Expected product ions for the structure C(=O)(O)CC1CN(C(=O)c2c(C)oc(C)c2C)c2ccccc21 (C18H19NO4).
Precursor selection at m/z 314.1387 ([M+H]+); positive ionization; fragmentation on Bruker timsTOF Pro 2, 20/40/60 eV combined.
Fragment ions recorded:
[95.050,5]
[109.066,4]
[118.066,5]
[130.066,5]
[137.060,100]
[158.061,6]
[162.056,4]
[314.139,11]
Collision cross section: 249.9
